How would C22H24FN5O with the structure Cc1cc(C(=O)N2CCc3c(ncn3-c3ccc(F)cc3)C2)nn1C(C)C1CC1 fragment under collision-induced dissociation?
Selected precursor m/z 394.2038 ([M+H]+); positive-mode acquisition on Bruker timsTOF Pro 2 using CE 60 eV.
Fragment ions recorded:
mz: 109.041 i: 0.74
mz: 146.048 i: 0.12
mz: 147.061 i: 0.16
mz: 148.057 i: 0.10
mz: 154.066 i: 0.10
mz: 174.072 i: 0.58
mz: 184.057 i: 0.16
mz: 185.064 i: 0.11
mz: 189.083 i: 1.00
mz: 200.076 i: 0.29
mz: 201.083 i: 0.59
mz: 218.110 i: 0.35
